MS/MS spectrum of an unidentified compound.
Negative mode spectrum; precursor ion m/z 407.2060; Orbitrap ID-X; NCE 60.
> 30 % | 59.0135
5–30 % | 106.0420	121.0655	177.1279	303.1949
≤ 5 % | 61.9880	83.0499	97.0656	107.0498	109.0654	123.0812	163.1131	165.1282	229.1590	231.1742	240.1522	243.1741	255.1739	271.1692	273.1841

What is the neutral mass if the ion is [M-H]-? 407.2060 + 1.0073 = 408.2133 Da.
38 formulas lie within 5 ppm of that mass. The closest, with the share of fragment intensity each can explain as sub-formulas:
C15H29FN6O6 0.0 ppm, 100%
C23H33FO3S -0.4 ppm, 99%
C16H33N4O6P -1.2 ppm, 99%
C16H25FN10O2 -3.2 ppm, 99%
C22H32O7 -3.7 ppm, 97%
Rather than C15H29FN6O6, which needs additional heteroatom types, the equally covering C22H32O7 is selected (-3.7 ppm, RDBE 7).
Product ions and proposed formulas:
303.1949 C19H27O3-, loss of C3H4O4
177.1279 C12H17O-, loss of C10H14O6
121.0655 C8H9O-, loss of C14H22O6
106.0420 C7H6O-, loss of C15H25O6
59.0135 C2H3O2-, loss of C20H28O5; acetate or sugar cross-ring ion
Compound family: Naphthofurans
Our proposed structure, CC(=O)OC1C(O)C2C(C)C3=CC(=O)OC3(O)CC2C2(C)CCCC(C)(CO)C12, matches the formula C22H32O7.
